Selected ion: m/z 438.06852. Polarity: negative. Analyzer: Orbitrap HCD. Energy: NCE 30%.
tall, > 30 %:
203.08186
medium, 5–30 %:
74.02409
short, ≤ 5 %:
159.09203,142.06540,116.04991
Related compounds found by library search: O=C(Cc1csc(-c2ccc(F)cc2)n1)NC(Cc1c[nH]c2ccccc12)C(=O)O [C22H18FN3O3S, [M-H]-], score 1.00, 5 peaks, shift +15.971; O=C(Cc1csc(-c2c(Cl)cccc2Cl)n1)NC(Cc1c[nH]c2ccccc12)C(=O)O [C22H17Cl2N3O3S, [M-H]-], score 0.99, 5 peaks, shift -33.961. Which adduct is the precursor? [M-H]-. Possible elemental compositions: C22H18ClN3O3S (+0.1 ppm), C10H20F6N3O5PS (-1.7 ppm), C18H17ClF2N5O2P (-4.2 ppm), C19H17Cl2F2N5O (-4.6 ppm); 146 CHNOPSFCl formulas within 5 ppm. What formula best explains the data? C22H18ClN3O3S. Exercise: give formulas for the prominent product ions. 203.08186 C11H11N2O2-; 159.09203 C10H11N2-; 74.02409 C2H4NO2-.
